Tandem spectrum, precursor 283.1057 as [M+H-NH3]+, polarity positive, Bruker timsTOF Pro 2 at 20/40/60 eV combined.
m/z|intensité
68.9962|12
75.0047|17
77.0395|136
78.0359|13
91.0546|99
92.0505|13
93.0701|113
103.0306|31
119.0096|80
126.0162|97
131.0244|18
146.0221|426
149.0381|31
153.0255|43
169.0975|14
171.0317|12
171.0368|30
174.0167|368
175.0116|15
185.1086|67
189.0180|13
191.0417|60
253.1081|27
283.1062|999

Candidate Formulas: C14H16F3N3O (+1.4 ppm), C8H19ClFN7O2 (-7.7 ppm), C11H25NO4S2 (+8.3 ppm), C9H17N9OS (-9.0 ppm), C9H23ClN5O2P (-9.4 ppm); 31 CHNOPSFCl formulas within 10 ppm
Formula: C14H16F3N3O
Fragments: 174.0167 C7H3F3NO+, 153.0255 C7H3F2N2+, 146.0221 C6H3F3N+, 93.0701 C7H9+, 91.0546 C7H7+
Smiles: NCC12CCC(CC1)N2C(=O)c1cnccc1C(F)(F)F
